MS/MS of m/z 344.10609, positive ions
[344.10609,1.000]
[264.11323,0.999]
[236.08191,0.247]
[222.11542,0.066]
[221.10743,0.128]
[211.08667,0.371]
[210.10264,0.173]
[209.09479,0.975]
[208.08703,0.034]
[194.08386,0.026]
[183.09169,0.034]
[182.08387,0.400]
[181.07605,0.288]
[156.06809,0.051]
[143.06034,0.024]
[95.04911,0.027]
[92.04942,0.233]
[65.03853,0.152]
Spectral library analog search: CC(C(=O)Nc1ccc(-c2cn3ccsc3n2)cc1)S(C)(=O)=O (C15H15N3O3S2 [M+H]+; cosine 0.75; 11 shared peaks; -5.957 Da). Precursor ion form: [M+H]+. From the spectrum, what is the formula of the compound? C17H17N3O3S. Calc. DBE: 11. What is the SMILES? CS(=O)(=O)CCC(=O)Nc1ccc(-n2cnc3ccccc32)cc1. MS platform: Orbitrap ID-X, MSn scans merged into one pseudo-MS2. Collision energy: NCE 20/40/45/60 merged.
